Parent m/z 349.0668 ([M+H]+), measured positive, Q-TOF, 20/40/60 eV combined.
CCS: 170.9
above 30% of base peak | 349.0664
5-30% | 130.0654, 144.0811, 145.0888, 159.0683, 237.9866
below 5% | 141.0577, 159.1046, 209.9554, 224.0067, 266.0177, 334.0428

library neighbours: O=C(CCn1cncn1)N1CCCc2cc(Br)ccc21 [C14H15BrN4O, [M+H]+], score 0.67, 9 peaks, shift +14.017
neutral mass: 348.0586
formula: C15H17BrN4O
precursor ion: C15H18BrN4O+
smiles: Cn1nncc1C(=O)N1CCC(C)(C)c2ccc(Br)cc21
